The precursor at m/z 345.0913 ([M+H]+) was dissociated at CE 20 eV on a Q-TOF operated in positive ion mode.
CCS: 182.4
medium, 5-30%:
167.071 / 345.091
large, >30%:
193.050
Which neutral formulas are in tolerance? C20H15F3S (-1.8 ppm), C17H16N2O4S (+2.7 ppm), C11H17N6O3PS (+5.7 ppm); 105 CHNOPSFCl formulas within 10 ppm. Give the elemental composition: C17H16N2O4S. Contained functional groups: amide; methoxy; nitrile; benzene ring; thiophene. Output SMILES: COc1cc(C(=O)Nc2sc(C)c(C)c2C#N)cc2c1OCCO2.
